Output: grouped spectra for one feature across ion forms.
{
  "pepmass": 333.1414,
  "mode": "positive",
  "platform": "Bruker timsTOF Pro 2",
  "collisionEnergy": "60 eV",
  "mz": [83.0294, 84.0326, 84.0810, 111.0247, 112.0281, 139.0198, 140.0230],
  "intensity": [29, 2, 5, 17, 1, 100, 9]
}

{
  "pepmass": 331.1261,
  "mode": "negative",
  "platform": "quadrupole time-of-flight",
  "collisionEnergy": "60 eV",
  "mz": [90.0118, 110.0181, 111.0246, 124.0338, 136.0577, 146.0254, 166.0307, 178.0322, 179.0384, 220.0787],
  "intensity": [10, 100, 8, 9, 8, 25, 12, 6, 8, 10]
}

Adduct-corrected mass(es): 332.1341 from 333.1414 as [M+H]+, 332.1334 from 331.1261 as [M-H]-.
{"formula": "C18H18F2N2O2", "fragments": "from the [M-H]- precursor, 220.0787 C12H11FNO2-; 179.0384 C9H6FNO2-; 178.0322 C9H5FNO2-; 166.0307 C8H5FNO2-; 146.0254 C8H4NO2-", "smiles": "O=C(c1ccc(O)cc1F)N1CCC(Nc2ccc(F)cc2)CC1", "name": "3-fluoro-4-{4-[(4-fluorophenyl)amino]piperidine-1-carbonyl}phenol"}
